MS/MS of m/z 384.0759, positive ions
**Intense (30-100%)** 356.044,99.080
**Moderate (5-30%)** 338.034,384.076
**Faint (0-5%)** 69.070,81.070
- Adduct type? [M+H]+
- State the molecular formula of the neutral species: C18H19Cl2NO4
- How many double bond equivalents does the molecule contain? 9
- Best-matching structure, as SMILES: CCOC(=O)c1cn(CC2CCOCC2)c2cc(Cl)cc(Cl)c2c1=O
- Name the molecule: ethyl 5,7-dichloro-1-[(oxan-4-yl)methyl]-4-oxo-1,4-dihydroquinoline-3-carboxylate
- Instrument: Orbitrap ID-X
- Collision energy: NCE 30
